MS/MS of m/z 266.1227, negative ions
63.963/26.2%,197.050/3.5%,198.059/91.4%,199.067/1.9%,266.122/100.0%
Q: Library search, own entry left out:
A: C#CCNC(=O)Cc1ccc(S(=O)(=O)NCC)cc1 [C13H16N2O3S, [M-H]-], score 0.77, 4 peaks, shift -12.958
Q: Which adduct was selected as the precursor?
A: [M-H]-
Q: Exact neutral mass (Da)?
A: 267.1293
Q: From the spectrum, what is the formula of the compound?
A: C14H21NO2S
Q: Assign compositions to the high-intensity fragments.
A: 198.059 C9H12NO2S-; 197.050 C9H11NO2S-; 63.963 O2S-
Q: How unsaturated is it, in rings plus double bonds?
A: 5
Q: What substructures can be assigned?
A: sulfonamide, benzene ring
Q: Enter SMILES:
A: O=S(=O)(CCC1CC1)NCCCc1ccccc1
Q: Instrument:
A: Bruker timsTOF Pro 2
Q: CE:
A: 20/40/60 eV combined
Q: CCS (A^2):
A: 169.4
